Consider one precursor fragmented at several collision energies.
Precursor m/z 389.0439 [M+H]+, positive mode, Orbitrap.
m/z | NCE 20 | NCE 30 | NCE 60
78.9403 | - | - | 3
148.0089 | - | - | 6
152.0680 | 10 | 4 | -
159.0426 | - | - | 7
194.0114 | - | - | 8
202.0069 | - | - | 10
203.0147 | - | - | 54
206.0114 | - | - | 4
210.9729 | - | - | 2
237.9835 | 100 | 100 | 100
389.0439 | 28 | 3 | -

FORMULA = C15H12ClF3N4OS
SMILES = O=C(Nc1cnc(-c2ccc(Cl)s2)nc1)N1CC2CC2(C(F)(F)F)C1
